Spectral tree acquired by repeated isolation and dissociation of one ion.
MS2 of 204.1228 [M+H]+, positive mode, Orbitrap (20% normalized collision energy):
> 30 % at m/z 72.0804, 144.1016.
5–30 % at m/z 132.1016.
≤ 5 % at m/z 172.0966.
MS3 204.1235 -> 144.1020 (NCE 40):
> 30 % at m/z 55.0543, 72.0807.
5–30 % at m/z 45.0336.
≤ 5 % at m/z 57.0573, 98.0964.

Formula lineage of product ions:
C9H18NO4+ -(C2H4O2)-> C7H14NO2+
Candidate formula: C9H17NO4. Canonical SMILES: COC(=O)C(NC(=O)C(C)O)C(C)C.
